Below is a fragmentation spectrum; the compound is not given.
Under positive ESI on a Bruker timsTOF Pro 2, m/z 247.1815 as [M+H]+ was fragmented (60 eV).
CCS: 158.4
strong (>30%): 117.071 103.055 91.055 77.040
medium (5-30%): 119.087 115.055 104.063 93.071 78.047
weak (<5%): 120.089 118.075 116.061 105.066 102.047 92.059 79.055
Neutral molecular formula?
C15H22N2O
Annotated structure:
CCc1ccccc1CN1CC(C)C(C(N)=O)C1
